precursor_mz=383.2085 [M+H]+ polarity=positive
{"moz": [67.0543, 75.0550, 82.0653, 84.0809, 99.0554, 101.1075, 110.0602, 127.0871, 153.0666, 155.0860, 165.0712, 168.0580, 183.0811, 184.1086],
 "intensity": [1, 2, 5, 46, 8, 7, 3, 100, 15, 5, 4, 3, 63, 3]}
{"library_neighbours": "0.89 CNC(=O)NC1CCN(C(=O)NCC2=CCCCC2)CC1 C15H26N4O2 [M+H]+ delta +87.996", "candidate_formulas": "C21H26N4O3 (+1.9 ppm), C16H24F2N8O (-7.6 ppm), C15H31ClN4O5 (+7.7 ppm), C14H31N4O6P (+8.1 ppm); 62 CHNOPSFCl formulas within 10 ppm", "formula": "C21H26N4O3", "groups": "urea; benzene ring; piperidine", "smiles": "CNC(=O)NC1CCN(C(=O)NCc2cccc(Oc3ccccc3)c2)CC1", "instrument": "Bruker timsTOF Pro 2", "collision_energy": "40 eV", "ccs": "183.8"}
